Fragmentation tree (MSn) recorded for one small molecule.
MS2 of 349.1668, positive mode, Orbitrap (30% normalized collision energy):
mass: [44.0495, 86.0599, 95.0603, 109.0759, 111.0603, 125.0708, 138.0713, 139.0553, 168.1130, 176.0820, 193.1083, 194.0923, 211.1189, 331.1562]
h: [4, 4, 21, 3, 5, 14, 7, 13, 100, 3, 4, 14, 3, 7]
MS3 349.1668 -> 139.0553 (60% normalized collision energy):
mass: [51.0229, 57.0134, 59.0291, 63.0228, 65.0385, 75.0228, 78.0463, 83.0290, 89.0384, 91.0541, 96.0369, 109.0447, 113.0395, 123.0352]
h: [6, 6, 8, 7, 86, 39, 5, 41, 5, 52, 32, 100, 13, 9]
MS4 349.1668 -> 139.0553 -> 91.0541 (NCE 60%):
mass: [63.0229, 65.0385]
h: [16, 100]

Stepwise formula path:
C17H22FN4O3+ -(C9H14N4O2)-> C8H8FO+ -(CHFO)-> C7H7+
Q: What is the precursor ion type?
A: [M+H]+
Q: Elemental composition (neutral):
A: C17H21FN4O3
Q: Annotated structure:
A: Cn1cc(C2CN(C(=O)NCc3ccc(CO)c(F)c3)CCO2)cn1
